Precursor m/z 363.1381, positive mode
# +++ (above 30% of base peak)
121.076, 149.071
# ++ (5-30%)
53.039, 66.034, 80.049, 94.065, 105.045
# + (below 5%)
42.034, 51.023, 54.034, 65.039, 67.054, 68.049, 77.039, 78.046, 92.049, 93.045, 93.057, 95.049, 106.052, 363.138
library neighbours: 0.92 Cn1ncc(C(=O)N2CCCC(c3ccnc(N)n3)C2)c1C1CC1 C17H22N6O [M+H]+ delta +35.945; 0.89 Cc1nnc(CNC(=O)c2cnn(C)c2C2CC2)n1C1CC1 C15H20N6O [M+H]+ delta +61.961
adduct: [M+H]+
neutral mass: 362.1310
formula: C18H20ClFN4O
smiles: Cn1ncc(C(=O)NC2CCN(c3ccc(Cl)c(F)c3)C2)c1C1CC1
name: N-[1-(4-chloro-3-fluorophenyl)pyrrolidin-3-yl]-5-cyclopropyl-1-methyl-1H-pyrazole-4-carboxamide
instrument: Orbitrap ID-X, MSn scans merged into one pseudo-MS2
collision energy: NCE 20/30/40/60 merged
